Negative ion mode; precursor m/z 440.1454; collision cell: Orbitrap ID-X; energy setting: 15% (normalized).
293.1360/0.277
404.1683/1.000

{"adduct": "[M+Cl]-", "candidate_formulas": "C17H23N7O5 (-0.2 ppm), C14H32FN3O5S2 (-1.8 ppm), C16H27F4NO6 (-3.6 ppm); 51 CHNOPSFCl formulas within 5 ppm", "formula": "C17H23N7O5", "precursor_ion": "C17H23ClN7O5-", "smiles": "CN1C(=O)CC(C(=O)NC(Cc2cnc[nH]2)C(=O)N2CCCC2C(N)=O)NC1=O", "name": "Taltirelin"}
